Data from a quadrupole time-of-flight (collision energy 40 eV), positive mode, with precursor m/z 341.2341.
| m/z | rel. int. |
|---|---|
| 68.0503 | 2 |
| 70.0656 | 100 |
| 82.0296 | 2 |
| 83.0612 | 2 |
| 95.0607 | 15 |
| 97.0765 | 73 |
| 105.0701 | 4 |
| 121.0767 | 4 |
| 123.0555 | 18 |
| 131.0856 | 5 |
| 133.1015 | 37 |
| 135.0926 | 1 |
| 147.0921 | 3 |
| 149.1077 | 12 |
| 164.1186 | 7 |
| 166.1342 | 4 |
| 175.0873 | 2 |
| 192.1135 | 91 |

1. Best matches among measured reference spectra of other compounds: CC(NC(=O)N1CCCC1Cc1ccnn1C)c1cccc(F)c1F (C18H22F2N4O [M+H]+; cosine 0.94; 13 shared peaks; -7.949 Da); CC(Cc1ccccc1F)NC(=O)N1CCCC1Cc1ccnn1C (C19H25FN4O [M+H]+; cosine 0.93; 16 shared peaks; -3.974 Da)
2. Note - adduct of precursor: [M+H]+
3. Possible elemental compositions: C12H30ClFN8 (+0.7 ppm), C20H28N4O (+1.5 ppm), C17H34F2O2S (+6.1 ppm); 22 CHNOPSFCl formulas within 10 ppm
4. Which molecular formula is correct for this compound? C20H28N4O
5. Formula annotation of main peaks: 192.1135 C10H14N3O+; 97.0765 C5H9N2+; 70.0656 C4H8N+
6. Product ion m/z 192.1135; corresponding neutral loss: C10H15N
7. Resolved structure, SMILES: c1cc(C)c(CCNC(=O)N2CCCC2Cc2ccnn2C)c(C)c1
